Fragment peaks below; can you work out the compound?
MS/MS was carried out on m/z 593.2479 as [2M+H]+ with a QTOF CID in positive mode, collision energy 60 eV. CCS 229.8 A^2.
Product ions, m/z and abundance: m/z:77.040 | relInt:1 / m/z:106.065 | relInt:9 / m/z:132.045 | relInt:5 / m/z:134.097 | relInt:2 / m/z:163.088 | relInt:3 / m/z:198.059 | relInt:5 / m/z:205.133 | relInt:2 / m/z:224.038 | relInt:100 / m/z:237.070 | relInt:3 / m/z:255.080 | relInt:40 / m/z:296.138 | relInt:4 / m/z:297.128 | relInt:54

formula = C14H20N2O3S
smiles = c1cc(C(=O)N(C)C(C)C)ccc1N1CCCS1(=O)=O
